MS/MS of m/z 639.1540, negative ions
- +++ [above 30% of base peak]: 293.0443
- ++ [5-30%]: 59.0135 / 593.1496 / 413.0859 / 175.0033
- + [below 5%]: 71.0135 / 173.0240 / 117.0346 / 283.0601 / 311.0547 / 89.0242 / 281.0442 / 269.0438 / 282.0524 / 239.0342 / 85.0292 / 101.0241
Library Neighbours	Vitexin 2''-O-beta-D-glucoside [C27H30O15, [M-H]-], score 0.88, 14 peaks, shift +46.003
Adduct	[M+HCOO]-
Formula	C27H30O15
Precursor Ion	C28H31O17-
Class	Flavonoid glycosides
Np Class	Shikimates and Phenylpropanoids; Flavonoids
Smiles	O=c1cc(-c2ccc(O)cc2)oc2c(C3OC(CO)C(O)C(O)C3O)c(O)c(C3OC(CO)C(O)C(O)C3O)c(O)c12
Name	Vicenin 2
Instrument	Orbitrap ID-X
Collision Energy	stepped or merged NCE 15/20/60
